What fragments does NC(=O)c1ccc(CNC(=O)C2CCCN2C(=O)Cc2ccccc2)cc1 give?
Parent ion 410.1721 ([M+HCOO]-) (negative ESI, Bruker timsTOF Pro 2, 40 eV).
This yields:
Large (over 30%)	246.125
Medium (5 to 30%)	120.043 120.045
